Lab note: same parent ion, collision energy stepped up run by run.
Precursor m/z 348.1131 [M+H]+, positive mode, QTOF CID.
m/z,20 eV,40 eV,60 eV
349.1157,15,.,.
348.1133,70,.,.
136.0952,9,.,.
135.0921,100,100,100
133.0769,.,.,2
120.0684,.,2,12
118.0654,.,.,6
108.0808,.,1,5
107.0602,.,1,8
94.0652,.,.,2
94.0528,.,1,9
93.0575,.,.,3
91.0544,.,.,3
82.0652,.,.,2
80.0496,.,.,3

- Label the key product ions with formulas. 135.0921 C8H11N2+, 120.0684 C7H8N2+
- Which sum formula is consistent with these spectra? C15H17N5O3S
- Give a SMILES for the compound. O=c1[nH]c2ccc(S(=O)(=O)NCc3cn4c(n3)CCCC4)cc2[nH]1
